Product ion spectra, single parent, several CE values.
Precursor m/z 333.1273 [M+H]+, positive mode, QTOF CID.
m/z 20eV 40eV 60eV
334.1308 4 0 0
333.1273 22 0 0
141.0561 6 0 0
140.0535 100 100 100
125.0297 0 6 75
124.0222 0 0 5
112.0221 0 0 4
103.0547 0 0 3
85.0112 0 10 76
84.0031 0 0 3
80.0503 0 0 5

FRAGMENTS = 140.0535 C7H10NS+; 125.0297 C6H7NS+
FORMULA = C17H20N2O3S
SMILES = C(CC(=O)NC(C)c1csc(CC)n1)c1ccc(C(=O)O)cc1
